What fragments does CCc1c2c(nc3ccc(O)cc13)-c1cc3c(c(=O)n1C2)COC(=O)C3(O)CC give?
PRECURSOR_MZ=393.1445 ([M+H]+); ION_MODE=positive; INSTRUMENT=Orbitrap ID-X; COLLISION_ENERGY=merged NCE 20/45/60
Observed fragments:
212.0947:31
249.1026:26 = C16H13N2O+
263.1183:14 = C17H15N2O+
264.1260:25 = C17H16N2O+
265.1338:13 = C17H17N2O+
293.1291:20 = C18H17N2O2+
349.1544:84 = C21H21N2O3+
393.1446:100 = C22H21N2O5+
